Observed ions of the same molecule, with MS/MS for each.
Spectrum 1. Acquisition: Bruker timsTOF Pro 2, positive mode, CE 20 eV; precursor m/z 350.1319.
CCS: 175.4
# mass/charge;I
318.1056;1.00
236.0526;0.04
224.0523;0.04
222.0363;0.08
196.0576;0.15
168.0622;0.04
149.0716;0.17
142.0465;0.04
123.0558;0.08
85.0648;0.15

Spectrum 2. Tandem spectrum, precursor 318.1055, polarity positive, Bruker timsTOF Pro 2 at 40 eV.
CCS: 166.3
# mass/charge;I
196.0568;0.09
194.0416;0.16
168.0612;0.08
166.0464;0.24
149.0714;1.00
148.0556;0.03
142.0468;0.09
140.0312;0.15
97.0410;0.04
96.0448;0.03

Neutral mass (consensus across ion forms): 349.1246 from 350.1319 as [M+H]+; 349.1244 from 318.1055 as [M+H-CH3OH]+
- Formula: C17H17F2N3O3
- Main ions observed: from the [M+H-CH3OH]+ precursor, 194.0416 C10H6F2NO+; 166.0464 C9H6F2N+; 149.0714 C8H9N2O+; 142.0468 C7H6F2N+; 140.0312 C7H4F2N+
- Write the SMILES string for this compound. COC1(c2noc(C3CC(=O)N(c4ccc(F)cc4F)C3)n2)CCC1
